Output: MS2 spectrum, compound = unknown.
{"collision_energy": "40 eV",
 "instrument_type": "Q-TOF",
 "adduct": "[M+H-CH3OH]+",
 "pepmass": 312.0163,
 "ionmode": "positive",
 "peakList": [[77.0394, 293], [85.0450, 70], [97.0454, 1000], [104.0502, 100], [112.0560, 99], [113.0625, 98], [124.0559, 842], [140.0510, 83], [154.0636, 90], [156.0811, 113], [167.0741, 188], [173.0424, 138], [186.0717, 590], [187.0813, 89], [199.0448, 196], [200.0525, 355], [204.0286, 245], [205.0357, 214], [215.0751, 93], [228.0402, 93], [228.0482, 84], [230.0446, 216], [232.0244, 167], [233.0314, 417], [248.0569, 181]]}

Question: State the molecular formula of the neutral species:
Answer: C14H14FNO4S2
Question: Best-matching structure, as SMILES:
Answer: COC(=O)c1scc(C)c1S(=O)(=O)Nc1ccc(C)cc1F
